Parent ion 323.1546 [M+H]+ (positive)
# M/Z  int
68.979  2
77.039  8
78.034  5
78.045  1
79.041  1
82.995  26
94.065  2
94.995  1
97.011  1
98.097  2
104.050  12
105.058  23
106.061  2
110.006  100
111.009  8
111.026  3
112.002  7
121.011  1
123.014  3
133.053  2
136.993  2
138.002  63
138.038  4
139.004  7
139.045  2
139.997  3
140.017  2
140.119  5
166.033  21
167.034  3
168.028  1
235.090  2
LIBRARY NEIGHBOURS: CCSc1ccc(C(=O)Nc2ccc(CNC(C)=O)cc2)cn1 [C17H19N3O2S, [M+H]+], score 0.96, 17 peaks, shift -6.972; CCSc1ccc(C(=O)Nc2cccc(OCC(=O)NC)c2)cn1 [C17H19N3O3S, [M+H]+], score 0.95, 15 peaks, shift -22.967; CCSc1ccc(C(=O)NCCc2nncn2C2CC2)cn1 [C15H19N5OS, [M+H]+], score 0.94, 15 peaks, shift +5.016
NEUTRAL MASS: 322.1463
CANDIDATE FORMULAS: C15H19F5N2 (+1.5 ppm), C13H16F2N8 (+2.2 ppm), C15H22N4O2S (+3.0 ppm), C10H23ClN8S (+5.7 ppm), C14H26O6S (+7.2 ppm); 39 CHNOPSFCl formulas within 10 ppm
FORMULA: C15H22N4O2S
PRECURSOR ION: C15H23N4O2S+
FRAGMENTS: 138.002 C6H4NOS+; 110.006 C5H4NS+; 105.058 C7H7N+
NAME: ({1-[6-(ethylsulfanyl)pyridine-3-carbonyl]piperidin-2-yl}methyl)urea
SMILES: CCSc1ccc(C(=O)N2CCCCC2CNC(N)=O)cn1
INSTRUMENT: Bruker timsTOF Pro 2
COLLISION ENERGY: 60 eV
CCS: 176.6
